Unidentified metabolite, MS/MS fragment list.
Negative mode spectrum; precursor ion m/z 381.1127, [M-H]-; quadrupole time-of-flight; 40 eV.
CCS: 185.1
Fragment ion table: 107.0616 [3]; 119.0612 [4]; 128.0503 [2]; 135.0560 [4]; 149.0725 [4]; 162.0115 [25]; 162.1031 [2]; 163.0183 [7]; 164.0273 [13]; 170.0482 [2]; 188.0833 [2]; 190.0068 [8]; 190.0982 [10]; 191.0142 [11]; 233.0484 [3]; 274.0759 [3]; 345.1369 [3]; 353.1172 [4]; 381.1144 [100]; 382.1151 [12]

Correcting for [M-H]-, the parent compound comes out at 381.1127 + 1.0073 = 382.1200 Da.
formula_candidates=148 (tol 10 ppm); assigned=C20H19ClN4O2; error=+0.8 ppm; rdbe=13
Which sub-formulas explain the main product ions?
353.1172 C19H18ClN4O-, loss of carbon monoxide (CO)
190.0982 C10H12N3O-, loss of C10H6ClNO
190.0068 C10H5ClNO-, loss of C10H13N3O
164.0273 C9H7ClN-, loss of C11H11N3O2
162.0115 C9H5ClN-, loss of C11H13N3O2
149.0725 C8H9N2O-, loss of C12H9ClN2O
119.0612 C7H7N2-, loss of C13H11ClN2O2
Pieces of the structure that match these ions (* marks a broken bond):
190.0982 *N1CCN(C(=O)c2ccccn2)CC1
190.0068 *C(=O)Cc1c[nH]c2cccc(Cl)c12
164.0273 *Cc1c[nH]c2cccc(Cl)c12
162.0115 *Cc1c[nH]c2cccc(Cl)c12
We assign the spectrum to 2-(4-chloro-1H-indol-3-yl)-1-[4-(pyridine-2-carbonyl)piperazin-1-yl]ethan-1-one, formula C20H19ClN4O2, SMILES O=C(Cc1c[nH]c2cccc(Cl)c12)N1CCN(C(=O)c2ccccn2)CC1.
